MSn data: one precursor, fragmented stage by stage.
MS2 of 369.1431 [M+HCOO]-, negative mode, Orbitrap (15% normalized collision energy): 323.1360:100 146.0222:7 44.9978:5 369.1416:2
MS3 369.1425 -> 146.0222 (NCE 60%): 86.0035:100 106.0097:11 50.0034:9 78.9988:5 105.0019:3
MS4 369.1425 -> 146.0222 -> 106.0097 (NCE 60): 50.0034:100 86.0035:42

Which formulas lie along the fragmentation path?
C18H20F3N2O3- -(C12H17NO3)-> C6H3F3N- -(F2H2)-> C6HFN-
1. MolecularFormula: C17H19F3N2O
2. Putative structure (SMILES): O=C(Nc1ccc(F)c(F)c1F)NC12CC3CC(CC(C3)C1)C2
